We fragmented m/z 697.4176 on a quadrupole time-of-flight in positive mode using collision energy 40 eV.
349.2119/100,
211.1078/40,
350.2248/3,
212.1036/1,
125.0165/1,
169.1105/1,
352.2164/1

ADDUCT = [2M+H]+
FORMULA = C19H28N2O4
SMILES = O=C(CCC1CCCCC1)N1CCN(Cc2cc(=O)c(O)co2)CC1
